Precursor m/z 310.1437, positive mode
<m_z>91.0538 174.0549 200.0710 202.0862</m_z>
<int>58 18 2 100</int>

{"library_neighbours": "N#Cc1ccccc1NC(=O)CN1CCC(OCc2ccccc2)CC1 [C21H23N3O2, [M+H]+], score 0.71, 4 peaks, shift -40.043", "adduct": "[M+H]+", "formula": "C19H19NO3", "fragments": "202.0862 C12H12NO2+, 174.0549 C10H8NO2+, 91.0538 C7H7+", "smiles": "c12ccccc1[nH]c(O)c(CCCOCc1ccccc1)c2=O", "instrument": "Orbitrap ID-X", "collision_energy": "NCE 30%"}
